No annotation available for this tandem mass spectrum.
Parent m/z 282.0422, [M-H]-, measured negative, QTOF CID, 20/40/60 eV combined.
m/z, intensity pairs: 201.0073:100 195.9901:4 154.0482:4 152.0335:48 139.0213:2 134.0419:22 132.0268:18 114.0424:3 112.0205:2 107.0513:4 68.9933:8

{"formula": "C10H12F3NO3S", "smiles": "Cc1occc1S(=O)C(C)C(=O)NCC(F)(F)F", "name": "2-[(2-methylfuran-3-yl)sulfinyl]-N-(2,2,2-trifluoroethyl)propanamide"}
